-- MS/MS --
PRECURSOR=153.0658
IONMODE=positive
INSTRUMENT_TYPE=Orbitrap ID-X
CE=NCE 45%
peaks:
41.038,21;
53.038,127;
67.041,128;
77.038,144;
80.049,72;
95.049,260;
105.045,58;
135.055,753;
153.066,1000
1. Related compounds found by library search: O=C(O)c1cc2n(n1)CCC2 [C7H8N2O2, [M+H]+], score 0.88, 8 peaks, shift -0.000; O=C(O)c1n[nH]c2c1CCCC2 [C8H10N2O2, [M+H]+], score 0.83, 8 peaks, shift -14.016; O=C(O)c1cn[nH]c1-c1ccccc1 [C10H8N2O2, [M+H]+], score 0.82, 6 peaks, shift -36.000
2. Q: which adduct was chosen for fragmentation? [M+H]+
3. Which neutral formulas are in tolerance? C7H8N2O2 (-0.4 ppm)
4. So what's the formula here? C7H8N2O2
5. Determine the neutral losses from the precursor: H2O (water) to 135.055
6. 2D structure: O=C(O)c1n[nH]c2c1CCC2
